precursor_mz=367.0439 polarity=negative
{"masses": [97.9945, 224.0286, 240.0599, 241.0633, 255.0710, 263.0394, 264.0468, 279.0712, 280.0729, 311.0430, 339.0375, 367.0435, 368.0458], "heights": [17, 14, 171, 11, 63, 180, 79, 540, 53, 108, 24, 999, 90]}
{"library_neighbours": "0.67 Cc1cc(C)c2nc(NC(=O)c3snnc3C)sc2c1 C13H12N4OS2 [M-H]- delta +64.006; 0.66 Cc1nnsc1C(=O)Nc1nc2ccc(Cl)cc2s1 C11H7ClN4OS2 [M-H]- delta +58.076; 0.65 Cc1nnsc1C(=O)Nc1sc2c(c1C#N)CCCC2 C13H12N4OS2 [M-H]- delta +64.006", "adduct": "[M-H]-", "formula": "C16H12N6OS2", "smiles": "Cn1ccnc1-c1sc(NC(=O)c2cnns2)nc1-c1ccccc1", "instrument": "Bruker timsTOF Pro 2", "collision_energy": "20/40/60 eV combined", "ccs": "187.0"}
